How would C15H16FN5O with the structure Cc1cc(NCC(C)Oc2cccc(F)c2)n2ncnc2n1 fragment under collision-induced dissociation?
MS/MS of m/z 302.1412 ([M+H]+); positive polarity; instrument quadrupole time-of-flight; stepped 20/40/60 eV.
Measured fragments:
[302.142, 100%] [C15H17FN5O+]
[149.070, 61%]
[122.059, 39%]
[109.051, 25%]
[190.109, 23%]
[108.044, 10%]
[125.040, 7%] [C7H6FO+]
[135.067, 4%] [C6H7N4+]
[148.076, 3%] [C9H10NO+]
[113.040, 3%] [C6H6FO+]
[95.029, 3%] [C6H4F+]
[121.052, 3%]
[163.098, 3%]
[84.043, 2%]
[108.056, 2%]
[83.048, 2%]
Ion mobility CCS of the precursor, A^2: 168.5
